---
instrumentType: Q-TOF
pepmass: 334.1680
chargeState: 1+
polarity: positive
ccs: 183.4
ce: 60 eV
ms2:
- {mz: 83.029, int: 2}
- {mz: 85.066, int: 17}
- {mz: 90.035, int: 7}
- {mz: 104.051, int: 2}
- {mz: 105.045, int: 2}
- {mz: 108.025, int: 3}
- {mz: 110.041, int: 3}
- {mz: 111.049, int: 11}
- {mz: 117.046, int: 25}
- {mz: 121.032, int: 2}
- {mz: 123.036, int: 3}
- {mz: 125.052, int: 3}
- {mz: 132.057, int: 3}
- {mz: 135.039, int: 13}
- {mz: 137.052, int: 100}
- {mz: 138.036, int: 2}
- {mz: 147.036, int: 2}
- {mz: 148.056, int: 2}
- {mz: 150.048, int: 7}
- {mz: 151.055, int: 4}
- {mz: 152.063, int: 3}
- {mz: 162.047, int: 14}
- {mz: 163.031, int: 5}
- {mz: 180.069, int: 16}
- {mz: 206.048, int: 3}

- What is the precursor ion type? [M+H]+
- What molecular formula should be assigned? C16H20FN5O2
- Can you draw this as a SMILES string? n1nnc(-c2ccc(NC(=O)C3CCC(C)O3)cc2F)n1C(C)C
